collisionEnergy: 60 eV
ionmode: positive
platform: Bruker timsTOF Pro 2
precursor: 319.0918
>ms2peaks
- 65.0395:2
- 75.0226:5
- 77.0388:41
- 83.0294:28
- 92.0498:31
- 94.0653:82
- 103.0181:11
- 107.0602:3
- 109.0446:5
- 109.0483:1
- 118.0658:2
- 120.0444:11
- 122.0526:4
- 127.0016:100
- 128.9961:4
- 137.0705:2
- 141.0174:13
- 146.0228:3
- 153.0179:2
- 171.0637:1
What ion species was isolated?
[M+H]+
Formula:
C16H15FN2O2S
Putative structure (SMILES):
NC(=O)c1cccc(NC(=O)CCSc2ccc(F)cc2)c1
